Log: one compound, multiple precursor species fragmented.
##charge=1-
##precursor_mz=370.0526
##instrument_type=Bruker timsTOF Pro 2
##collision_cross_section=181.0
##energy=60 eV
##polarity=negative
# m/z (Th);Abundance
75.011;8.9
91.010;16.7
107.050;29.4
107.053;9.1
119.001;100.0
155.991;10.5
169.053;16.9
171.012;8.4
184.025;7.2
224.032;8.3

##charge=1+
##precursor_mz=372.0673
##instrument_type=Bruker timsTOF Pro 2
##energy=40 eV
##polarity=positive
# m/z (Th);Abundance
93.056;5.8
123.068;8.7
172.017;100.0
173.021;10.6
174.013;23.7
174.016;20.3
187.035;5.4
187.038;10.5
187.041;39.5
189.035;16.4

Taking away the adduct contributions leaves 371.0599 from 370.0526 as [M-H]-; 371.0600 from 372.0673 as [M+H]+.
1. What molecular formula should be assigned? C16H18ClNO5S
2. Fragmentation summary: from the [M+H]+ precursor, 187.041 C8H11O3S+, 172.017 C7H7ClNO2+, 123.068 C7H9NO+
3. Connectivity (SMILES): COc1cc(NS(=O)(=O)c2cc(C)ccc2OC)c(OC)cc1Cl
